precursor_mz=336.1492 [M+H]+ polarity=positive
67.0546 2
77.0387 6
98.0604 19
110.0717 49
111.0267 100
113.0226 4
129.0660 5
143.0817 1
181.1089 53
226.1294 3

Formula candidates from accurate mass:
C15H21N5O2S (+1.0 ppm), C14H23ClFN3O3 (+2.2 ppm), C12H19F2N5O4 (+4.2 ppm), C14H25NO6S (+5.0 ppm), C22H22ClN (-6.4 ppm); 47 CHNOPSFCl formulas within 10 ppm
Proposed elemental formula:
C15H21N5O2S
Which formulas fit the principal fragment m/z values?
181.1089 C8H13N4O+, 129.0660 C5H9N2O2+, 111.0267 C6H7S+, 110.0717 C5H8N3+, 98.0604 C5H8NO+
Proposed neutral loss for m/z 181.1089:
C7H9NOS
Identify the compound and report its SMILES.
CC(NC(=O)CN1CCOC(c2nncn2C)C1)c1cccs1
MS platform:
Bruker timsTOF Pro 2
Collision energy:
40 eV
CCS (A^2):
179.7
